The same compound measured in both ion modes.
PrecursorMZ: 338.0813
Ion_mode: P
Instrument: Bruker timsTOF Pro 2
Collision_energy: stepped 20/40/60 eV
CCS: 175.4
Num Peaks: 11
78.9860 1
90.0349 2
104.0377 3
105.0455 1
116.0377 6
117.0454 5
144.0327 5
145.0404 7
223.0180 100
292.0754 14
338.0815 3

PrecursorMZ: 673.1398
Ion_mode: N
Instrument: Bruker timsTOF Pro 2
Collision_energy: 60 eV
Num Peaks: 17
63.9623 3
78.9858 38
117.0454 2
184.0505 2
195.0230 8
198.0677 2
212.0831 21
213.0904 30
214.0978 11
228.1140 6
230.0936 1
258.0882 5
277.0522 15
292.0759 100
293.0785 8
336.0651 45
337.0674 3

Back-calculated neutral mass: 337.0740 from 338.0813 as [M+H]+, 337.0735 from 673.1398 as [2M-H]-.
{"formula": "C14H15N3O5S", "fragments": "from the [M+H]+ precursor, 292.0754 C13H14N3O3S+; 223.0180 C9H7N2O3S+; 145.0404 C8H5N2O+; 117.0454 C7H5N2+; 116.0377 C7H4N2+", "smiles": "CS(=O)(=O)c1nc(C(=O)N2CCCC2C(=O)O)c2ccccn12"}
